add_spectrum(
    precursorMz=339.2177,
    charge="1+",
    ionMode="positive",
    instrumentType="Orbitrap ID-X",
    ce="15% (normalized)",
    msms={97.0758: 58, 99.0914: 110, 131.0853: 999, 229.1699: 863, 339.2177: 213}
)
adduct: [M+H]+
neutral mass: 338.2107
formula: C20H26N4O
fragments: 229.1699 C15H21N2+; 131.0853 C10H11+; 99.0914 C5H11N2+; 97.0758 C5H9N2+
smiles: CC(=Cc1ccccc1)CN1CCN(C)C(c2nc(C3CC3)no2)C1
name: 2-(3-cyclopropyl-1,2,4-oxadiazol-5-yl)-1-methyl-4-(2-methyl-3-phenylprop-2-en-1-yl)piperazine
